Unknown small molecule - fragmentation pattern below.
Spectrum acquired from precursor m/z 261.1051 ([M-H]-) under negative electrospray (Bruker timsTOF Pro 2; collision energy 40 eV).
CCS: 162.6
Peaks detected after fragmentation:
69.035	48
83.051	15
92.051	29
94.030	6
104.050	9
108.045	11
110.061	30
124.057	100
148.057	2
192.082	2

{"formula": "C14H15FN2O2", "smiles": "Cc1ccc(NC(=O)Cc2c(C)noc2C)cc1F"}
